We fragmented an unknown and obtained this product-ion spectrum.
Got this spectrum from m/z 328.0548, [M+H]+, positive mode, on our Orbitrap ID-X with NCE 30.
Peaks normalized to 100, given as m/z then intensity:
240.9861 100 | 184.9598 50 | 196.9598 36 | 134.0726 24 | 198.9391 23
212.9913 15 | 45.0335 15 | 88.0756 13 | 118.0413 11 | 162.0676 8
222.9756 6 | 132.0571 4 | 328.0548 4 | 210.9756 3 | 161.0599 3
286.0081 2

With [M+H]+ as the ion type, we get M = 328.0548 - 1.0073 = 327.0475.
The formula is C14H18BrNO3 (+1.6 ppm, RDBE 6).
What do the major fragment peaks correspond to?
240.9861 C10H10BrO2+, loss of morpholine (C4H9NO)
212.9913 C9H10BrO+, loss of C5H9NO2
198.9391 C7H4BrO2+, loss of C7H15NO
196.9598 C8H6BrO+, loss of C6H13NO2
184.9598 C7H6BrO+, loss of C7H13NO2
162.0676 C10H10O2+, loss of C4H9BrNO
134.0726 C9H10O+, loss of C5H9BrNO2
88.0756 C4H10NO+, loss of C10H9BrO2
45.0335 C2H5O+, loss of C12H14BrNO2
Fragmentation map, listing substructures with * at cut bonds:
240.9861 *C(=O)c1cc(Br)ccc1OCCC
212.9913 *c1cc(Br)ccc1OCCC
198.9391 *Oc1ccc(Br)cc1C(*)=O
196.9598 *CCOc1ccc(Br)cc1*
Annotated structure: (5-bromo-2-propoxyphenyl)(morpholin-4-yl)methanone (C14H18BrNO3), CCCOc1ccc(Br)cc1C(=O)N1CCOCC1
